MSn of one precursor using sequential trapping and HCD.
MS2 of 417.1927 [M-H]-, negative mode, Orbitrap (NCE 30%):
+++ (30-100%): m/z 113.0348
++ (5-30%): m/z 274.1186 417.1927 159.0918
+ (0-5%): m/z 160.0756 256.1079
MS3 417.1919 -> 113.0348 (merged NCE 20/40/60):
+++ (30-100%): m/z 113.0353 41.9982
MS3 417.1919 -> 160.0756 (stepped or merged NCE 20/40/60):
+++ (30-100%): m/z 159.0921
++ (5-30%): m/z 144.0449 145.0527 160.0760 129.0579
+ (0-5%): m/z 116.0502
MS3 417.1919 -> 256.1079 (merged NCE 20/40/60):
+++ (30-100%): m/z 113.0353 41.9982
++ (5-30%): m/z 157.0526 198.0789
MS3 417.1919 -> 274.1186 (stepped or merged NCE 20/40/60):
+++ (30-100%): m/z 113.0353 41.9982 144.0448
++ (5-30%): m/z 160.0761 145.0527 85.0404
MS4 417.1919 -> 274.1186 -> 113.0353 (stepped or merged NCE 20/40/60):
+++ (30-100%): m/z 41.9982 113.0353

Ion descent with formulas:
C24H25N4O3- -(C20H20N2O)-> C4H5N2O2-
C24H25N4O3- -(C10H11NO)-> C14H14N3O2-
C24H25N4O3- -(C10H9N)-> C14H16N3O3- -(C10H11NO)-> C4H5N2O2-
- Write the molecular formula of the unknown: C24H26N4O3
- Can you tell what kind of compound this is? Organic acids and derivatives / Carboxylic acids and derivatives
- Putative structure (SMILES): COc1ccc2c(c1)cc(C(=O)NC(C)C(=O)NCCc1c[nH]c3ccccc13)n2C
